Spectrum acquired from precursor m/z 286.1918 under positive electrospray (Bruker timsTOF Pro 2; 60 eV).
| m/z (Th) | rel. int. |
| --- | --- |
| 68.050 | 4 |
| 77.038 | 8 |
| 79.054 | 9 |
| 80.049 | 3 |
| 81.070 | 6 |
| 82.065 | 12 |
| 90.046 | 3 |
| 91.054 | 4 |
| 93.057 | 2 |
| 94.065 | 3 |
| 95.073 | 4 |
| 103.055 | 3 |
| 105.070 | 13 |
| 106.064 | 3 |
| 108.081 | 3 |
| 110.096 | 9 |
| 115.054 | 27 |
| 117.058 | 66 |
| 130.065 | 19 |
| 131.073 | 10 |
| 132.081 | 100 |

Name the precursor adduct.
[M+H]+
MolecularFormula:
C17H23N3O
Structure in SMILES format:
O=C(NC1CN2CCC1CC2)C1CCNc2ccccc21
